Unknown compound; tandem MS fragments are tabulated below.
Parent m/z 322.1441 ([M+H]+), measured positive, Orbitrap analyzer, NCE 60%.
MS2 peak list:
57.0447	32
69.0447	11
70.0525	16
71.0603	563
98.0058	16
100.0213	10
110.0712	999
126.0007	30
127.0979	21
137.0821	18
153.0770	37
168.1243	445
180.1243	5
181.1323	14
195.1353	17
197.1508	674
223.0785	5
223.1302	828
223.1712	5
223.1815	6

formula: C13H19N7OS
smiles: CN(C)c1nc(CNC(=O)Nc2cccs2)nc(N(C)C)n1
